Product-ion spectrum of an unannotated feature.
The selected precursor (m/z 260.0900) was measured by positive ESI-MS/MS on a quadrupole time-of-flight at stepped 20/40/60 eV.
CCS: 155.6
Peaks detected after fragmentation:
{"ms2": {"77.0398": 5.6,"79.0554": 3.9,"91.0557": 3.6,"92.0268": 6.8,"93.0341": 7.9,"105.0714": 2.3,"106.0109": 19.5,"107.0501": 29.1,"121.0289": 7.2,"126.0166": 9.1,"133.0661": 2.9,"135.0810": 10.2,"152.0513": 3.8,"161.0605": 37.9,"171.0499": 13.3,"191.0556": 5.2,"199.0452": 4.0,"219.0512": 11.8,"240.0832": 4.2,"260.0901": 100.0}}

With [M+H]+ as the ion type, we get M = 260.0900 - 1.0073 = 259.0827.
There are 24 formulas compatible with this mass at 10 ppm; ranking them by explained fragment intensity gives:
C5H12F3N7S +0.1 ppm, 100%
C7H10FN7O3 -0.7 ppm, 100%
C12H12F3NO2 +2.7 ppm, 100%
C9H13F4NO3 -1.7 ppm, 93%
The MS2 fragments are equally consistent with C12H12F3NO2 and with C5H12F3N7S; C12H12F3NO2 is the formula (+2.7 ppm, RDBE 6).
Working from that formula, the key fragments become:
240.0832 C12H12F2NO2+, loss of hydrogen fluoride (FH)
219.0512 C9H8F3NO2+, loss of C3H5
191.0556 C8H8F3NO+, loss of C4H5O
161.0605 C10H9O2+, loss of C2H4F3N
126.0166 C3H3F3NO+, loss of C9H10O
121.0289 C7H5O2+, loss of C5H8F3N
106.0109 C3H2F2NO+, loss of C9H11FO
Substructure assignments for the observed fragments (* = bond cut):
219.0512 *Oc1ccc(C(=O)NCC(F)(F)F)cc1
161.0605 *C(=O)c1ccc(OCC=C)cc1
126.0166 *C(=O)NCC(F)(F)F
121.0289 *Oc1ccc(C(*)=O)cc1
Name: 4-(prop-2-en-1-yloxy)-N-(2,2,2-trifluoroethyl)benzamide; Formula: C12H12F3NO2; SMILES: C=CCOc1ccc(C(=O)NCC(F)(F)F)cc1
